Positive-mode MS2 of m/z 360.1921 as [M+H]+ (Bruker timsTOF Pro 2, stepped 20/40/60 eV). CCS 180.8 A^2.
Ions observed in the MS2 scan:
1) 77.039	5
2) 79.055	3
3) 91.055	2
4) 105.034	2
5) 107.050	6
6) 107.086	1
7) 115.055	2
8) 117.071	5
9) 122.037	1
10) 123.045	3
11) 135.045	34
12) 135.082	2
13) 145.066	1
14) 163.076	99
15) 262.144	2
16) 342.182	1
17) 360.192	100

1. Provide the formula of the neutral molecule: C19H25N3O4
2. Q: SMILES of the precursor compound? Cc1noc(CC2(O)CCCN(Cc3cccc4c3OCCCO4)C2)n1
